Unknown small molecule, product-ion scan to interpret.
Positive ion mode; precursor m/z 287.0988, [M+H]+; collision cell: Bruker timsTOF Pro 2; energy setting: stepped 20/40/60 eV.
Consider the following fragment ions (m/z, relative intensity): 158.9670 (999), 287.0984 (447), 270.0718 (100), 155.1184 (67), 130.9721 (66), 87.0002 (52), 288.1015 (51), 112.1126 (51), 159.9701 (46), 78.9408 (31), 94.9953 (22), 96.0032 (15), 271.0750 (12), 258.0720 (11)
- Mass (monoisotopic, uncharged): 286.0907
- Molecular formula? C13H19ClN2OS
- What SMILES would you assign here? Cc1csc(C(=O)N2CCCC(CCN)C2)c1Cl
